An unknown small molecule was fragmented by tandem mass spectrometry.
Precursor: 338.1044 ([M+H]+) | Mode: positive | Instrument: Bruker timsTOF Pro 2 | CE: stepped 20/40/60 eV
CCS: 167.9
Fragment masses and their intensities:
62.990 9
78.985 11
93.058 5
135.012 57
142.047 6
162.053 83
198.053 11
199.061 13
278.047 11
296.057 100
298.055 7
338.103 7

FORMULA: C14H18F3NO3S
GROUPS: amide; benzene ring; trifluoromethyl
SMILES: CC(C)N(C(=O)C(C)S(C)(=O)=O)c1cccc(C(F)(F)F)c1
NAME: 2-methanesulfonyl-N-(propan-2-yl)-N-[3-(trifluoromethyl)phenyl]propanamide
